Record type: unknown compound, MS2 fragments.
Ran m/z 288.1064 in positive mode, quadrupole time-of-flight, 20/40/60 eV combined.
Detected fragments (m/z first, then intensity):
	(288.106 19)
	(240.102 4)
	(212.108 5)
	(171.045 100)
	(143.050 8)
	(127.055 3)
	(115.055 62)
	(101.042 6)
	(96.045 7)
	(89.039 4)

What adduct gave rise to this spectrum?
[M+H-H2O]+
What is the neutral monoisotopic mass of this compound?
305.1086
What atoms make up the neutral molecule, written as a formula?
C16H19NO3S
Q: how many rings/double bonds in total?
8
Groups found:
amide, alcohol, thioether, benzene ring, furan
Give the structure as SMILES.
CSC(CO)C(C)NC(=O)c1occc1-c1ccccc1
Putative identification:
N-[4-hydroxy-3-(methylsulfanyl)butan-2-yl]-3-phenylfuran-2-carboxamide
